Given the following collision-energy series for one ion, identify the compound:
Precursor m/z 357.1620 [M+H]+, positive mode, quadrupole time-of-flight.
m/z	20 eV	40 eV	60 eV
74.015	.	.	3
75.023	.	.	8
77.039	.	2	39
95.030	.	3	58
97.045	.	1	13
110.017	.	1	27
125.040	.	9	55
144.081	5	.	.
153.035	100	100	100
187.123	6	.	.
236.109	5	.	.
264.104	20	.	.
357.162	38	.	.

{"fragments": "264.104 C14H15FNO3+, 153.035 C8H6FO2+, 125.040 C7H6FO+, 110.017 C6H3FO+, 97.045 C6H6F+, 95.030 C6H4F+, 77.039 C6H5+", "formula": "C20H21FN2O3", "smiles": "COc1ccc(C(=O)N2CCCC(C(=O)Nc3ccccc3)C2)cc1F"}
